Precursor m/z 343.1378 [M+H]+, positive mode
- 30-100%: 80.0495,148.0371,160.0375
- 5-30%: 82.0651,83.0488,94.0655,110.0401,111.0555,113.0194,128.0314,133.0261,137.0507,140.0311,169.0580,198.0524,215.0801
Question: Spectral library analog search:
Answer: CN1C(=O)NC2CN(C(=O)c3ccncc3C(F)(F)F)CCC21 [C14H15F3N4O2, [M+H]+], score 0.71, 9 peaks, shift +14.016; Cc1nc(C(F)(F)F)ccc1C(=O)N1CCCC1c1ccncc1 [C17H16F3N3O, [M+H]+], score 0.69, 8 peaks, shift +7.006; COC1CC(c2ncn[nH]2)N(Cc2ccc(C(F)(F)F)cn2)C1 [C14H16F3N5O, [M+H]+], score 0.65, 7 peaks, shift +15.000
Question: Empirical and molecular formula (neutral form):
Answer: C15H17F3N4O2
Question: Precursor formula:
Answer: C15H18F3N4O2+
Question: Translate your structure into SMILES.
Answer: n1c(C)noc1C1CCC(CNCc2ncccc2C(F)(F)F)O1
Question: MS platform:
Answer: Bruker timsTOF Pro 2
Question: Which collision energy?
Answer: 60 eV
Question: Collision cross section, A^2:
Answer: 170.8
